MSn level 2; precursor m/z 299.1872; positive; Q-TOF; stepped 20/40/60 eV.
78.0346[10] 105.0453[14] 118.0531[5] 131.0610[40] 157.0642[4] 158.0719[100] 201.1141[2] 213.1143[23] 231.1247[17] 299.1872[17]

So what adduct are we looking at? [M+H]+. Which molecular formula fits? C17H22N4O. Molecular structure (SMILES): c1cccnc1-n1nccc1CNC1CCOC(C2CC2)C1. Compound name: 2-cyclopropyl-N-{[1-(pyridin-2-yl)-1H-pyrazol-5-yl]methyl}oxan-4-amine.
